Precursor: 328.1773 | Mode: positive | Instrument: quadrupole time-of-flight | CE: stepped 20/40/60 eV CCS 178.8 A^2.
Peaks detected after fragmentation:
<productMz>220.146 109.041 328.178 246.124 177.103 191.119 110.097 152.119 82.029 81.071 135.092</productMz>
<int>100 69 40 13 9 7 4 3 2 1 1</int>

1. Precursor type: [M+H]+
2. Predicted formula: C17H21N5O2
3. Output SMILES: Cc1[nH]ncc1C(=O)N1CC2CCCC2(c2nnc(C3CC3)o2)C1
